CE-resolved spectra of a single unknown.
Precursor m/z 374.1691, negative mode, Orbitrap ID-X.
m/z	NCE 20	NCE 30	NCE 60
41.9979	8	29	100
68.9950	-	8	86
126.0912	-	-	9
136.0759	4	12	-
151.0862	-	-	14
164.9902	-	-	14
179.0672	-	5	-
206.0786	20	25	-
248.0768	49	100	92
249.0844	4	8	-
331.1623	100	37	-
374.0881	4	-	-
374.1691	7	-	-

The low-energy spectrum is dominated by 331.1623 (C16H22F3N2O2-), the high-energy spectrum by 41.9979 (CNO-).
Adduct	[M-H]-
Formula	C17H24F3N3O3
Name	N-[1-cyclohexyl-2,5-dioxo-4-(trifluoromethyl)imidazolidin-4-yl]cyclohexanecarboxamide
Smiles	O=C1N(C2CCCCC2)C(=O)NC1(NC(=O)C1CCCCC1)C(F)(F)F
